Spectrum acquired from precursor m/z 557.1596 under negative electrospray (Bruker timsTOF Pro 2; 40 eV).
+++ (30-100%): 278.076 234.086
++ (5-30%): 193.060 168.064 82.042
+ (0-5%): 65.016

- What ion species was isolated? [2M-H]-
- Which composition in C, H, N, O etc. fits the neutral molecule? C10H12F3N3O3
- Major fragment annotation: 278.076 C10H11F3N3O3-; 234.086 C9H11F3N3O-; 168.064 C6H9F3NO-; 82.042 C3H4N3-
- Can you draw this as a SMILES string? CC(C)(CC(=O)Nc1cc(C(=O)O)[nH]n1)C(F)(F)F
- Name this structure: 3-(4,4,4-trifluoro-3,3-dimethylbutanamido)-1H-pyrazole-5-carboxylic acid
